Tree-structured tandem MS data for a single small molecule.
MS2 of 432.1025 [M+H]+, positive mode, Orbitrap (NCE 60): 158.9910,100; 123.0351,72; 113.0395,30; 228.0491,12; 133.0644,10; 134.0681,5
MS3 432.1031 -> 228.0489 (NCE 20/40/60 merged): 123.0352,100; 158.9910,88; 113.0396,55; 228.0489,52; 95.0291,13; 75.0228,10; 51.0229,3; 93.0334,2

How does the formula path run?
C20H19FN3O5S+ -(C10H8N2O3)-> C10H11FNO2S+
FORMULA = C20H18FN3O5S
SMILES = CN1C(=O)c2cccc(NC(=O)C3CCCN3S(=O)(=O)c3ccc(F)cc3)c2C1=O
